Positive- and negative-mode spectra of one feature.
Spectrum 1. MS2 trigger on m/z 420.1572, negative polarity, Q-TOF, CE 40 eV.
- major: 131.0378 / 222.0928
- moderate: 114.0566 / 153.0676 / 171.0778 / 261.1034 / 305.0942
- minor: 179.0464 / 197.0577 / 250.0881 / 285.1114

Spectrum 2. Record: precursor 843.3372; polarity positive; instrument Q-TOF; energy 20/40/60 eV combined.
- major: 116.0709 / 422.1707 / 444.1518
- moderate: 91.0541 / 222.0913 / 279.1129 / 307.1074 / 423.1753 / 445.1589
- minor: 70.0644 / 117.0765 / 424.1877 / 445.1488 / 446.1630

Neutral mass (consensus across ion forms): 421.1645 from 420.1572 as [M-H]-; 421.1650 from 843.3372 as [2M+H]+
formula: C23H23N3O5
fragments: from the [M-H]- precursor, 222.0928 C15H12NO-, 171.0778 C7H11N2O3-, 153.0676 C7H9N2O2-, 131.0378 C8H5NO-, 114.0566 C5H8NO2-
smiles: C1(C(=O)O)CCCN1C(=O)CNC(=O)C1c2ccccc2C(=O)N1Cc1ccccc1
